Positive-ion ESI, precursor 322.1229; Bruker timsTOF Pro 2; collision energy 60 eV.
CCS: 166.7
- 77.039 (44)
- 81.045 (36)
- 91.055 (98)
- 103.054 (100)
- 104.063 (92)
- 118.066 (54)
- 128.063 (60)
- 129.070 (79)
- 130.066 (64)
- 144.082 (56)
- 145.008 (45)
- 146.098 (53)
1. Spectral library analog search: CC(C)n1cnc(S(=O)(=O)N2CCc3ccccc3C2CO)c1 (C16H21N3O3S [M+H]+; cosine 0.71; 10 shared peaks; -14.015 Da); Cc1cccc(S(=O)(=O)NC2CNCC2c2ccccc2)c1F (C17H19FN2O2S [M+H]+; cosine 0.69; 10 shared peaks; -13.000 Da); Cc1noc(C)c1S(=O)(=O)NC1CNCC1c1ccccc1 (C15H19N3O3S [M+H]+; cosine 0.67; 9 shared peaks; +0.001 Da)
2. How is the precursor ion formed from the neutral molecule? [M+H]+
3. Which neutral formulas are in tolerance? C7H21ClFN7O2S (+1.9 ppm), C15H19N3O3S (+2.8 ppm), C13H16FN7S (-4.9 ppm), C20H19NOS (-9.7 ppm); 53 CHNOPSFCl formulas within 10 ppm
4. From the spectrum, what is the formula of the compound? C15H19N3O3S
5. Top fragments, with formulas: 144.082 C10H10N+; 130.066 C9H8N+; 129.070 C10H9+; 128.063 C10H8+; 118.066 C8H8N+; 104.063 C8H8+; 103.054 C8H7+; 91.055 C7H7+
6. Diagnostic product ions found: 91.055 = benzyl/tropylium; 77.039 = phenyl
7. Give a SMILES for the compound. CC1COC(c2ccccc2)CN1S(=O)(=O)c1cnn(C)c1
